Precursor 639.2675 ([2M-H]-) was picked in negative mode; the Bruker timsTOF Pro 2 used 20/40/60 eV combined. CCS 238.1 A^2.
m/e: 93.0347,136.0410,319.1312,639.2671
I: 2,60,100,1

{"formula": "C16H20N2O5", "smiles": "CC1CCCN(C(=O)COc2ccc(C(N)=O)cc2)C1C(=O)O"}
